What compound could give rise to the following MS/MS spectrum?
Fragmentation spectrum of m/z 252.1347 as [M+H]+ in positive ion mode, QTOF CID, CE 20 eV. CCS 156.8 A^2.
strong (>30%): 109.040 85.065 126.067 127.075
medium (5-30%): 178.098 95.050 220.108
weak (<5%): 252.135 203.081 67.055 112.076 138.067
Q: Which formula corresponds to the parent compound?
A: C12H17N3O3
Q: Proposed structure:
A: COC(=O)CC(NC(=O)c1cc(C)n[nH]1)C1CC1
Q: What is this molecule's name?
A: methyl 3-cyclopropyl-3-[(3-methyl-1H-pyrazol-5-yl)formamido]propanoate
